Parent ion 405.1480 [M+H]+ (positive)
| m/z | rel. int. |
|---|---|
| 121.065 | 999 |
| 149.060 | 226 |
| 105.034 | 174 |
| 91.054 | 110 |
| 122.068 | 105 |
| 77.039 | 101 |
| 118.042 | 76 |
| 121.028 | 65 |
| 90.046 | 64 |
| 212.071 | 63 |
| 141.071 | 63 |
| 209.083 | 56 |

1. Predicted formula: C20H24N2O5S
2. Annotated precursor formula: C20H25N2O5S+
3. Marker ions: 105.034 = benzoyl; 91.054 = benzyl/tropylium; 77.039 = phenyl
4. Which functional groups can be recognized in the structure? ester, amide, methoxy, sulfonamide, benzene ring
5. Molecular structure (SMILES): CCN(CC)S(=O)(=O)c1cccc(C(=O)NCc2ccc(C(=O)OC)cc2)c1
6. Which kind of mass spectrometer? Bruker timsTOF Pro 2
7. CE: 60 eV
8. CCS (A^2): 206.1
